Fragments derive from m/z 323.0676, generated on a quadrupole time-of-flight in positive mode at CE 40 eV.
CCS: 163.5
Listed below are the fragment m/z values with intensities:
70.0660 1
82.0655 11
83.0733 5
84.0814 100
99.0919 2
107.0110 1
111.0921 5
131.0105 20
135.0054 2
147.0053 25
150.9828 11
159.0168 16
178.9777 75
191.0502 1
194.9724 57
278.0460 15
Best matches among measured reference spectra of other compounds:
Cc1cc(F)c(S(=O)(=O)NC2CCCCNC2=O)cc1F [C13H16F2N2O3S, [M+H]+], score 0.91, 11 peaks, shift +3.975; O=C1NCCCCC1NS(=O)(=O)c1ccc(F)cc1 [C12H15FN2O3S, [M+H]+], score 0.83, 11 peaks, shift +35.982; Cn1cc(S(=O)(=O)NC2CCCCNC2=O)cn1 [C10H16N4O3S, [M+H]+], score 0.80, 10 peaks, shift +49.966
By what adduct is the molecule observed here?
[M+H]+
What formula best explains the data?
C12H13F3N2O3S
What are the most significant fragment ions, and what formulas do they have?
194.9724 C6H2F3O2S+; 178.9777 C6H2F3OS+; 84.0814 C5H10N+
SMILES:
O=C1NCCCCC1NS(=O)(=O)c1ccc(F)c(F)c1F
What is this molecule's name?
2,3,4-trifluoro-N-(2-oxoazepan-3-yl)benzene-1-sulfonamide
